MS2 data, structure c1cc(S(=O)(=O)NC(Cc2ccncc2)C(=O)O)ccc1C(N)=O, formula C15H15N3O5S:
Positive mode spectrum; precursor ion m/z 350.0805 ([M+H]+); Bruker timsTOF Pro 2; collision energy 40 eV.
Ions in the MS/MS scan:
+++ (> 30 %): 93.058, 150.056. ++ (5–30 %): 104.050, 120.045, 121.077, 223.087, 287.050, 333.054. + (≤ 5 %): 92.050, 103.019, 106.065, 121.030, 122.060, 184.008, 269.094, 305.060.
